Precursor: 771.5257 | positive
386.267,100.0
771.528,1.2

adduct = [2M+H]+
formula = C20H31N7O
fragments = 386.267 C20H32N7O+
instrument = Bruker timsTOF Pro 2
collision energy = 20 eV
ccs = 276.8
